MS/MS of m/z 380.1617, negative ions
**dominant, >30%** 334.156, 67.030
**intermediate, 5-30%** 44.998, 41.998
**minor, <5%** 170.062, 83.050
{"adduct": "[M+HCOO]-", "formula": "C20H21N3O2", "fragments": "334.156 C20H20N3O2-; 67.030 C3H3N2-; 41.998 CNO-", "neutral_losses": "CH2O2 (formic acid from the adduct) to 334.156", "groups": "amide, alcohol, benzene ring, imidazole", "smiles": "O=C(NC1CC(Cn2ccnc2)CC1O)c1ccc2ccccc2c1", "instrument": "Orbitrap ID-X", "collision_energy": "merged NCE 15/20/60"}
